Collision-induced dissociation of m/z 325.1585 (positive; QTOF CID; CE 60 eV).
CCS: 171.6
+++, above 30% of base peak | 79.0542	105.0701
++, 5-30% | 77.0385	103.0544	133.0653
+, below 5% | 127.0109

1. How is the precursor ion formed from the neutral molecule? [M+H]+
2. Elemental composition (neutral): C16H24N2O3S
3. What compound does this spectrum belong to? N-{[1-(2,4-dimethylbenzoyl)piperidin-2-yl]methyl}methanesulfonamide
4. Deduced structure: Cc1ccc(C(=O)N2CCCCC2CNS(C)(=O)=O)c(C)c1
